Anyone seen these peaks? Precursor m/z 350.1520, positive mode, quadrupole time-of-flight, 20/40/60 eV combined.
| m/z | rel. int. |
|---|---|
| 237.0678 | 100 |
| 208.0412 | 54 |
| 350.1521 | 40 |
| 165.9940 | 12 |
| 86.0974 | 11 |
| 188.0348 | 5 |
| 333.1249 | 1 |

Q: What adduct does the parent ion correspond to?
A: [M+H]+
Q: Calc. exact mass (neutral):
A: 349.1436
Q: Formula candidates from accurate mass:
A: C15H22F3N3OS (+3.3 ppm), C17H21ClFN5 (-6.4 ppm), C15H20ClN7O (+8.4 ppm); 63 CHNOPSFCl formulas within 10 ppm
Q: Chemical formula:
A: C15H22F3N3OS
Q: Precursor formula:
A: C15H23F3N3OS+
Q: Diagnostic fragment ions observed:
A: 86.0974 = leucine/isoleucine immonium
Q: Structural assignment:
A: CC(C)CC(N)C(=O)N1CCCC(c2nc(C(F)(F)F)cs2)C1
